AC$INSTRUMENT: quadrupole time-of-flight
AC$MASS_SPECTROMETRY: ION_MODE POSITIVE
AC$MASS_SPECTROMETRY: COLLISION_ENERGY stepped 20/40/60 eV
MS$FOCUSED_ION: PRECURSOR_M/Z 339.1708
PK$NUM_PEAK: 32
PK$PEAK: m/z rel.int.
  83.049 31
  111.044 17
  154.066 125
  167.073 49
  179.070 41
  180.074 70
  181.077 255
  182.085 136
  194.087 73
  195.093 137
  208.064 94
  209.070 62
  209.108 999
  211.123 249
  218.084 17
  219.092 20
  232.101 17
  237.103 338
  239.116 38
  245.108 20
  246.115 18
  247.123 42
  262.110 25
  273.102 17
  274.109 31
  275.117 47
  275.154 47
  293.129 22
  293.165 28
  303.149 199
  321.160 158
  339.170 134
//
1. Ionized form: [M+H]+
2. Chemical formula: C20H22N2O3
3. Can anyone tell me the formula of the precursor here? C20H23N2O3+
4. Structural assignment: CCn1c2ccccc2c2cc(NC(=O)C(O)C3(O)CCC3)ccc21
